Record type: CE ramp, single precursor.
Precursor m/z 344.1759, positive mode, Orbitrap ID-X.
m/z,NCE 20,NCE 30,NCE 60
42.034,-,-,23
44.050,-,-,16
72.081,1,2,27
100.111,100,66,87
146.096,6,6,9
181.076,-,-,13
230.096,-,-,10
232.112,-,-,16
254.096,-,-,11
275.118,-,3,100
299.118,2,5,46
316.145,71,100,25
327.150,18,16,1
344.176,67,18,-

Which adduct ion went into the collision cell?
[M+H]+
Which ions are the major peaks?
327.150 C22H19N2O+; 316.145 C20H18N3O+; 299.118 C20H15N2O+; 275.118 C18H15N2O+; 254.096 C19H12N+; 232.112 C17H14N+; 230.096 C17H12N+; 181.076 C12H9N2+
Formula:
C22H21N3O
So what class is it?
Phenylpyridines
Structure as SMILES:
NC(=O)c1cnc(-c2ccc(C3(N)CCC3)cc2)c(-c2ccccc2)c1
Common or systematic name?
AZD-26
